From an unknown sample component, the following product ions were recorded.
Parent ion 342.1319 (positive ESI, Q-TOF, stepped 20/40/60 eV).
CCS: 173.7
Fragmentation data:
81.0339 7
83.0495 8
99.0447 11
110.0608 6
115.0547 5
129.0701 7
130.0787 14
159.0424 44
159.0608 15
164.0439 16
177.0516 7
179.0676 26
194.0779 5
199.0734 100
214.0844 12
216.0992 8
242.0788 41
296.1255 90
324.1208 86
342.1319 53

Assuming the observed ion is [M+H]+, M is 342.1319 - 1.0073 = 341.1246 Da.
Formula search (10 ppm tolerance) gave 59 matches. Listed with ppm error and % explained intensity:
C13H20N5O4P -2.0 ppm, 97%
C17H18F3NO3 +2.2 ppm, 100%
C15H15N7O3 +2.9 ppm, 100%
C11H19F3N5O2P +5.2 ppm, 100%
C20H17F2NO2 +5.5 ppm, 98%
Fragment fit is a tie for C17H18F3NO3 and C15H15N7O3. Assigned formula C17H18F3NO3 (+2.2 ppm, RDBE 8).
Main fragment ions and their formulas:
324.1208 C17H17F3NO2+, loss of water (H2O)
296.1255 C16H17F3NO+, loss of formic acid (or H2O + CO) (CH2O2)
242.0788 C12H11F3NO+, loss of C5H8O2
199.0734 C11H10F3+, loss of C6H9NO3
159.0424 C8H6F3+, loss of C9H13NO3
Fragment-to-structure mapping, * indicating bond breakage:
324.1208 *C(=O)C1(C(=O)N2CCC(c3ccccc3C(F)(F)F)C2)CCC1
296.1255 *C1(C(=O)N2CCC(c3ccccc3C(F)(F)F)C2)CCC1
242.0788 *C(=O)N1CCC(c2ccccc2C(F)(F)F)C1
199.0734 *CCC(C*)c1ccccc1C(F)(F)F
Identified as 1-{3-[2-(trifluoromethyl)phenyl]pyrrolidine-1-carbonyl}cyclobutane-1-carboxylic acid (C17H18F3NO3); SMILES: O=C(O)C1(C(=O)N2CCC(c3ccccc3C(F)(F)F)C2)CCC1
